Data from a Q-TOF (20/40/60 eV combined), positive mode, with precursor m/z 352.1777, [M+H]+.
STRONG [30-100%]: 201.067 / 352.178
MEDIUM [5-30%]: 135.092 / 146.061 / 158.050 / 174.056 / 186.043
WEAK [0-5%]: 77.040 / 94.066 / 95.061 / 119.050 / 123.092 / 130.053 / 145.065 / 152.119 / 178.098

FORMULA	C19H21N5O2
SMILES	COc1ccc(-c2n[nH]cc2C(=O)N2CCC(c3cnn(C)c3)C2)cc1
